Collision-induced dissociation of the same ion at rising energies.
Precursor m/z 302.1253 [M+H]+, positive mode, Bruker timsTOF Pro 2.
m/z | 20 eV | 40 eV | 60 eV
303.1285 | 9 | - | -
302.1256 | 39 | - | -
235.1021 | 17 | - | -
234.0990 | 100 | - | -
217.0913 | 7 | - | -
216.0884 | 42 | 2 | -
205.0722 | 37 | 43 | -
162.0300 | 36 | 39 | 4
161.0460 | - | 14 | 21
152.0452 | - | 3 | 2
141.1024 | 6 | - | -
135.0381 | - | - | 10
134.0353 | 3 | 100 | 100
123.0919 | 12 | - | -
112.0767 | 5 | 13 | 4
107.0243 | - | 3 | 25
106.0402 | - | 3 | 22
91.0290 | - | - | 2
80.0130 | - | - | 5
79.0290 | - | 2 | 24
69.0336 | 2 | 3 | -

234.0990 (C10H12N5O2+) rules the low-energy spectrum, and 134.0353 (C6H4N3O+) rules the high-energy one.
Formula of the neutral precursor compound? C14H15N5O3. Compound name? 5-(3-cyclopropanecarbonylimidazolidine-1-carbonyl)-1H,2H,3H-imidazo[4,5-b]pyridin-2-one. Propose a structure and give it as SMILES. O=C(c1ccc2[nH]c(=O)[nH]c2n1)N1CCN(C(=O)C2CC2)C1.
